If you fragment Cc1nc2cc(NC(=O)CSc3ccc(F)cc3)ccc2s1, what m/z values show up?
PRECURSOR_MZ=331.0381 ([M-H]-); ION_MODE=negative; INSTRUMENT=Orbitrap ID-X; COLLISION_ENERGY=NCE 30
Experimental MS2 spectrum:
strong (>30%): 127.0016 141.0172 166.9964
medium (5-30%): 95.0297 163.0327 189.0120 194.0095 331.0372
weak (<5%): 179.9939 219.9888 257.0545
